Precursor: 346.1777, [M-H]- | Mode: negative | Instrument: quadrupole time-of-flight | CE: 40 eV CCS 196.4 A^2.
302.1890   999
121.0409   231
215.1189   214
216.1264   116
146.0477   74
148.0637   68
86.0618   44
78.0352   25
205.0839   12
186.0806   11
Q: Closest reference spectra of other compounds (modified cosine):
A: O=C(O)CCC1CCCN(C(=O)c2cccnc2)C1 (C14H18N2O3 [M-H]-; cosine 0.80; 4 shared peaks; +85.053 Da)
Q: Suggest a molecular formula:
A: C18H25N3O4
Q: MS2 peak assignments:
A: 302.1890 C17H24N3O2-, 215.1189 C13H15N2O-, 121.0409 C6H5N2O-, 86.0618 C4H8NO-
Q: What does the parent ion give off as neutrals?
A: CO2 (carbon dioxide) to 302.1890
Q: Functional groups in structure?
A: carboxylic acid; amide; tertiary amine; pyridine; morpholine
Q: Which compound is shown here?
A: 6-({1-[1-(morpholin-4-yl)cyclopentyl]ethyl}carbamoyl)pyridine-3-carboxylic acid
Q: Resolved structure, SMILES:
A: CC(NC(=O)c1ccc(C(=O)O)cn1)C1(N2CCOCC2)CCCC1
